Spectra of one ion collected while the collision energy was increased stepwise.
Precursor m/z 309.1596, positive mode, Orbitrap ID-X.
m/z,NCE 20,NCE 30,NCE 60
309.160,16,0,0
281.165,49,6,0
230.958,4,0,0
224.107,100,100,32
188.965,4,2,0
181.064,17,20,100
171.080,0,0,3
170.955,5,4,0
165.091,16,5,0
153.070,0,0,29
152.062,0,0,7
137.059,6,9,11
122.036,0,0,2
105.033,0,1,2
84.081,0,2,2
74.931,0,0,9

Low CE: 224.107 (C15H14NO+) most intense. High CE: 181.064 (C13H9O+) most intense.
ADDUCT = [M+H]+
FRAGMENTS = 281.165 C18H21N2O+; 224.107 C15H14NO+; 181.064 C13H9O+; 153.070 C12H9+
FORMULA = C19H20N2O2
SMILES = CCC1C(=O)NCCN1C(=O)c1ccc(-c2ccccc2)cc1
NAME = 4-(biphenyl-4-ylcarbonyl)-3-ethylpiperazin-2-one
